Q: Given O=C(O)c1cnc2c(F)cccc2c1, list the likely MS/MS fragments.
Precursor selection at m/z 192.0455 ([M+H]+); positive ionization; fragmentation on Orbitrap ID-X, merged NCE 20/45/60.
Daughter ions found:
192.045, 100 | 164.050, 30 | 128.049, 17 | 148.055, 12 | 146.040, 11 | 119.049, 5 | 172.039, 5 | 95.049, 4 | 126.033, 4
